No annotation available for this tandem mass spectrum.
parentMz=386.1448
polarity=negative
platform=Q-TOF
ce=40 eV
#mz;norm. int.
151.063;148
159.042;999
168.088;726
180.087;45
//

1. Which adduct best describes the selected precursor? [M+HCOO]-
2. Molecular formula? C15H18F3N5O
3. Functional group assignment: urea, benzene ring, trifluoromethyl
4. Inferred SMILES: CC(NC(=O)NCCc1ccc(C(F)(F)F)cc1)c1nncn1C
5. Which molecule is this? 3-[1-(4-methyl-4H-1,2,4-triazol-3-yl)ethyl]-1-{2-[4-(trifluoromethyl)phenyl]ethyl}urea
